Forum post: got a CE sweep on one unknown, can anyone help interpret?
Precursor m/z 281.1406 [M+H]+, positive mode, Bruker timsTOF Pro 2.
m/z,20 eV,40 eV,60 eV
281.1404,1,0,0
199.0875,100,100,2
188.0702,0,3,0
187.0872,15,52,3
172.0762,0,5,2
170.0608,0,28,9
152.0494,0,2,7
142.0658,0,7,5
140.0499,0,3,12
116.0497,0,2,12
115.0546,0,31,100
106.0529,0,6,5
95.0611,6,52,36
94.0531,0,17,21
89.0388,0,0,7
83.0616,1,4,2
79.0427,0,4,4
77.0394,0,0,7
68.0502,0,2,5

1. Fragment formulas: 199.0875 C12H11N2O+; 187.0872 C11H11N2O+; 170.0608 C11H8NO+; 140.0499 C10H6N+; 95.0611 C5H7N2+; 94.0531 C5H6N2+
2. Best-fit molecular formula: C16H16N4O
3. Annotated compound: N-[(3-methyl-1H-pyrazol-4-yl)methyl]-5-phenoxypyridin-2-amine
4. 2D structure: Cc1n[nH]cc1CNc1ccc(Oc2ccccc2)cn1
